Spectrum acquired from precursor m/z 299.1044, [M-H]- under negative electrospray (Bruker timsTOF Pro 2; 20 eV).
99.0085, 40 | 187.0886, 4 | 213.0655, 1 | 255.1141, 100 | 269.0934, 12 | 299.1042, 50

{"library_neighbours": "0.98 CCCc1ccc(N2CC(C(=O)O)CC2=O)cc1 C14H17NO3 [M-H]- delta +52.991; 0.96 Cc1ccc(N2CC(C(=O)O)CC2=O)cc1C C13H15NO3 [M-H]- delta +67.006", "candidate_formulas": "C17H12N6 (-2.2 ppm), C16H16N2O4 (+2.2 ppm), C12H20F3O3P (+4.9 ppm), C16H17ClN4 (-8.3 ppm), C15H19F2O2P (+8.7 ppm); 42 CHNOPSFCl formulas within 10 ppm", "formula": "C16H16N2O4", "neutral_losses": "CH2O (formaldehyde) to 269.0934; CO2 (carbon dioxide) to 255.1141", "groups": "carboxylic acid, lactam, benzene ring", "smiles": "Cc1nc(-c2cccc(N3CC(C(=O)O)CC3=O)c2)oc1C", "name": "1-[3-(4,5-dimethyl-1,3-oxazol-2-yl)phenyl]-5-oxopyrrolidine-3-carboxylic acid"}
